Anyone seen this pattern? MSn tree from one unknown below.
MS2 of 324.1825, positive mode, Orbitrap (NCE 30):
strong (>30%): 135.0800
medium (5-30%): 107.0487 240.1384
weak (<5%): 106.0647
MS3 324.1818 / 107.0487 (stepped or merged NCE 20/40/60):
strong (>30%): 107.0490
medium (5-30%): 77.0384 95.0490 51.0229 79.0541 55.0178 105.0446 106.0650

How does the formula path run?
C18H22N5O+, minus C11H15N5 gives C7H7O+
ADDUCT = [M+H]+
FORMULA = C18H21N5O
SMILES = CCOc1ccc(CNc2ccc(CNc3ncn[nH]3)cc2)cc1
